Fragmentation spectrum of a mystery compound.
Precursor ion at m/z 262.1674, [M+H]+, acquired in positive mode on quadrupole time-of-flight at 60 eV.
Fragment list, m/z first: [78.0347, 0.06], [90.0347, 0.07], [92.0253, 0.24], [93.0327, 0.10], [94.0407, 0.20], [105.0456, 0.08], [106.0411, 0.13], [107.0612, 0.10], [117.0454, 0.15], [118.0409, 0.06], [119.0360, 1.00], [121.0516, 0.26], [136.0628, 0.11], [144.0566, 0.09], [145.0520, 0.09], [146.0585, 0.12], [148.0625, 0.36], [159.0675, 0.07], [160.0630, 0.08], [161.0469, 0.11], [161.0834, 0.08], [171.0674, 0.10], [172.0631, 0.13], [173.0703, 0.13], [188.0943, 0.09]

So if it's [M+H]+, the molecule itself is 262.1674 - 1.0073 = 261.1601 Da.
Considering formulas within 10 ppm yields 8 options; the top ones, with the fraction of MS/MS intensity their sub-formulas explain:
C13H19N5O +4.5 ppm, 88%
C13H27NS2 +6.2 ppm, 3%
C8H19F4N5 +9.4 ppm, 5%
m/z 161.0469 -> C7H5N4O+ (from C13H19N5O); no match within C8H19F4N5.
Highest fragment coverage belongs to C13H19N5O, which deviates by +4.5 ppm and has RDBE 7.
Main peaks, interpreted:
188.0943 C9H10N5+, loss of C4H10O
172.0631 C8H6N5+, loss of C5H14O
171.0674 C9H7N4+, loss of C4H13NO
161.0469 C7H5N4O+, loss of C6H15N
148.0625 C6H6N5+, loss of C7H14O
145.0520 C7H5N4+, loss of C6H15NO
136.0628 C5H6N5+, loss of C8H14O; protonated adenine
121.0516 C5H5N4+, loss of C8H15NO
119.0360 C5H3N4+, loss of C8H17NO
Fragment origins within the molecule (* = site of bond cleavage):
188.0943 *C1CCN(c2ncnc3nc[nH]c23)C1
172.0631 *CCN(C*)c1ncnc2nc[nH]c12
136.0628 *N(*)c1ncnc2nc[nH]c12
121.0516 *c1ncnc2nc[nH]c12
All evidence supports C13H19N5O with the connectivity CC(C)COC1CCN(c2ncnc3nc[nH]c23)C1.
